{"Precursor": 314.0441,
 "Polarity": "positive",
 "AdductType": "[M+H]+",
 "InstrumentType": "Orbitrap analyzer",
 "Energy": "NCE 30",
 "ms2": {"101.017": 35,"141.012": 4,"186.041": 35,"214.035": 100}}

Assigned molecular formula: C12H15N3OS3
Compound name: 2-[(4-tert-butyl-1,3-thiazol-2-yl)sulfanyl]-N-(1,3-thiazol-2-yl)acetamide
Identify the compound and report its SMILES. c1csc(NC(=O)CSc2nc(C(C)(C)C)cs2)n1
